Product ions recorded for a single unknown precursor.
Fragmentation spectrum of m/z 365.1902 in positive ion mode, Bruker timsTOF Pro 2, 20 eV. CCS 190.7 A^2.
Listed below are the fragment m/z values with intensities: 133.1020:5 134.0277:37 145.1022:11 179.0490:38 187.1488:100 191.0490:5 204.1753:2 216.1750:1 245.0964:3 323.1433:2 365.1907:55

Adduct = [M+H]+
Neutral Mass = 364.1821
Precursor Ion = C19H29N2O3S+
Fragments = 187.1488 C14H19+; 145.1022 C11H13+; 134.0277 C4H8NO2S+; 133.1020 C10H13+
Formula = C19H28N2O3S
Rdbe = 7
Groups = amide, sulfonamide, benzene ring, piperidine
Smiles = CC(C)c1ccc(C2CCCCN2C(=O)CN2CCCS2(=O)=O)cc1
Name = 2-(2-oxo-2-{2-[4-(propan-2-yl)phenyl]piperidin-1-yl}ethyl)-1lambda6,2-thiazolidine-1,1-dione
